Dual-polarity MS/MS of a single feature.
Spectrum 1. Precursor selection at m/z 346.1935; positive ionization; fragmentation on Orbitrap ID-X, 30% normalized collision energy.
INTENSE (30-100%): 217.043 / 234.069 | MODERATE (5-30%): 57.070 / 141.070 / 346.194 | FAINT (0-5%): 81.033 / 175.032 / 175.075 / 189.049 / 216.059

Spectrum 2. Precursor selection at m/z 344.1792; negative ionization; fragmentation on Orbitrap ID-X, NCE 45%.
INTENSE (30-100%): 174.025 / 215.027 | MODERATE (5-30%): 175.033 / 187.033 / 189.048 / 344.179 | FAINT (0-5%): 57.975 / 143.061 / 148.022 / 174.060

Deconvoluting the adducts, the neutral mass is 345.1862 from 346.1935 as [M+H]+; 345.1865 from 344.1792 as [M-H]-.
- what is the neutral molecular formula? C19H27N3OS
- Fragment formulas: from the [M+H]+ precursor, 234.069 C11H12N3OS+; 217.043 C11H9N2OS+; 175.032 C9H7N2S+; 57.070 C4H9+
- SMILES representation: C(C)(C)(C)CC(C)(C)NC(=O)CSc1ncc(-c2ccccc2)[nH]1
